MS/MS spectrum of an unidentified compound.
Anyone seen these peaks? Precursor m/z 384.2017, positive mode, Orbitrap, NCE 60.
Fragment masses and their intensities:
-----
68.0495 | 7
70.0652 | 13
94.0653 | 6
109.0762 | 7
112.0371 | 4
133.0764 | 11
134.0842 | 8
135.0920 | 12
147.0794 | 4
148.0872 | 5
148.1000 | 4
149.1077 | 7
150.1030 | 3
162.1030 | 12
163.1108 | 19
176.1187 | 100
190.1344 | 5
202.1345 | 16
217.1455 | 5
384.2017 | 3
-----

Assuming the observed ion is [M+H]+, M is 384.2017 - 1.0073 = 383.1944 Da.
28 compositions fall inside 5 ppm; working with C18H24F3N5O (+2.9 ppm; RDBE 8).
Working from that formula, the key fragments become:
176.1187 C10H14N3+, loss of C8H11F3N2O
162.1030 C9H12N3+, loss of C9H13F3N2O
149.1077 C9H13N2+, loss of C9H12F3N3O
135.0920 C8H11N2+, loss of C10H14F3N3O
133.0764 C8H9N2+, loss of C10H16F3N3O
109.0762 C6H9N2+, loss of C12H16F3N3O
94.0653 C6H8N+, loss of C12H17F3N4O
70.0652 C4H8N+, loss of C14H17F3N4O; pyrrolinium (proline/pyrrolidine immonium)
68.0495 C4H6N+, loss of C14H19F3N4O
The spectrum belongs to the C18H24F3N5O compound Cc1cc(N2CCN(C3CCN(CC(F)(F)F)C3=O)CC2)nc(C2CC2)n1.
